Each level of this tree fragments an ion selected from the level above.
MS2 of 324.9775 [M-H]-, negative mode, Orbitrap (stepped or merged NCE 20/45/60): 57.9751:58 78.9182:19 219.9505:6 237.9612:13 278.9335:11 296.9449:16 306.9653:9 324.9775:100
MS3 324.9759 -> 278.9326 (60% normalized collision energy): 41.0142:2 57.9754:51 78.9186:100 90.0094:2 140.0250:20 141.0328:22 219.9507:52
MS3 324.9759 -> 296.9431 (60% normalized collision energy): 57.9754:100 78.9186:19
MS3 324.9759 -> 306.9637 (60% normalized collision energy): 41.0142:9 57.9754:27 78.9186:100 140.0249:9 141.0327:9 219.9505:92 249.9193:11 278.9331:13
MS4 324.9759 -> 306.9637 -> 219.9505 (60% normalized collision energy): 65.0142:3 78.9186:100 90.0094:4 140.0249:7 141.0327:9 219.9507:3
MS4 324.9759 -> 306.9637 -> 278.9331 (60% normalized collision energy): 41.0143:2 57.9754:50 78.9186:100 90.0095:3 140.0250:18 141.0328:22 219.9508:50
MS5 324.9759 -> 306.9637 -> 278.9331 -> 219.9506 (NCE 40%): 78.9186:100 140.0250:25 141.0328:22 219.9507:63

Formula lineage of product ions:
C11H10BrN4OS- -(C2H6O)-> C9H4BrN4S-
C11H10BrN4OS- -(C2H4)-> C9H6BrN4OS-
C11H10BrN4OS- -(H2O)-> C11H8BrN4S- -(C3H5NS)-> C8H3BrN3-
C11H10BrN4OS- -(H2O)-> C11H8BrN4S- -(C2H4)-> C9H4BrN4S- -(CHNS)-> C8H3BrN3-
What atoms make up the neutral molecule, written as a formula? C11H11BrN4OS. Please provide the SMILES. CCSc1nc(=O)c(-c2cc(Br)ccc2N)n[nH]1.
